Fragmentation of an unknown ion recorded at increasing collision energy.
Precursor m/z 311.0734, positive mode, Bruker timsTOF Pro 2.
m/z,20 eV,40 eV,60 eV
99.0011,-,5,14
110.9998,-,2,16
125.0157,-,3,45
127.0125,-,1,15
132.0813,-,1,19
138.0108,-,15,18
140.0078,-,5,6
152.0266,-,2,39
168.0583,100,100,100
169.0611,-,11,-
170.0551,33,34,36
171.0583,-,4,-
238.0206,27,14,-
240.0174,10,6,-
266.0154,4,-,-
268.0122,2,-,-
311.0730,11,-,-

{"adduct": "[M+H]+", "formula": "C13H15ClN4OS", "smiles": "Cc1nnc(NC(=O)C(c2ccc(Cl)cc2)N(C)C)s1"}
